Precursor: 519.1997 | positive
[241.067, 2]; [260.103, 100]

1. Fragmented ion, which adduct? [2M+H]+
2. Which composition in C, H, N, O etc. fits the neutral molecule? C13H13N3O3
3. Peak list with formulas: 260.103 C13H14N3O3+
4. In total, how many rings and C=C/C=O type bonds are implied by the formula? 9
5. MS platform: Bruker timsTOF Pro 2
6. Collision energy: 20 eV
7. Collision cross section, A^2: 224.4
